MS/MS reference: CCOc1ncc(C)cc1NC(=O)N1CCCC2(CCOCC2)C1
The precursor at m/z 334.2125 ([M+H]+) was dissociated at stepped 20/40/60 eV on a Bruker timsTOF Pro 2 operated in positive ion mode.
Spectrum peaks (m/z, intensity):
-----
[151.0510,1000]
[334.2127,618]
[179.0822,308]
[156.1390,212]
[133.0405,139]
[95.0609,96]
[182.1183,72]
[105.0455,67]
[123.0562,58]
[110.0974,44]
[78.0341,43]
[93.0705,32]
-----
CCS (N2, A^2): 184.5
